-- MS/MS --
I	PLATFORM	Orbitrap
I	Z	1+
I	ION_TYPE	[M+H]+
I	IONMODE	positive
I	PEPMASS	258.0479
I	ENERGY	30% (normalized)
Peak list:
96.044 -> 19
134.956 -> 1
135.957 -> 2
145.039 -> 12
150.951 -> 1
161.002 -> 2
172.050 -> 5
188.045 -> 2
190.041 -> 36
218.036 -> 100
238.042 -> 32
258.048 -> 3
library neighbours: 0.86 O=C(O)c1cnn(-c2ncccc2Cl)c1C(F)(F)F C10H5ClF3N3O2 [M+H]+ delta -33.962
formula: C10H6F3N3O2
smiles: O=C(O)c1cnn(-c2ccccn2)c1C(F)(F)F
name: 1-(pyridin-2-yl)-5-(trifluoromethyl)-1H-pyrazole-4-carboxylic acid
